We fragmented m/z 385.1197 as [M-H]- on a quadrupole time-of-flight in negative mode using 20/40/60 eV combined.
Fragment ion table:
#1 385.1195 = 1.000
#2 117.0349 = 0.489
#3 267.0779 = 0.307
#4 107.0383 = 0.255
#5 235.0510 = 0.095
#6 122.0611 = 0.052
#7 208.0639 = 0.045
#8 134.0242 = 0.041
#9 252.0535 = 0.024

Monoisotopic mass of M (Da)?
386.1267
What's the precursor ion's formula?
C23H17N2O4-
Which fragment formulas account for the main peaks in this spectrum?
267.0779 C15H11N2O3-; 117.0349 C8H5O-; 107.0383 C6H5NO-
Formula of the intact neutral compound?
C23H18N2O4
What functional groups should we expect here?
amide, methoxy, benzene ring, furan
Identify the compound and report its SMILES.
COc1ccccc1NC(=O)c1ccccc1NC(=O)c1cc2ccccc2o1
Chemical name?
N-{2-[(2-methoxyphenyl)carbamoyl]phenyl}-1-benzofuran-2-carboxamide
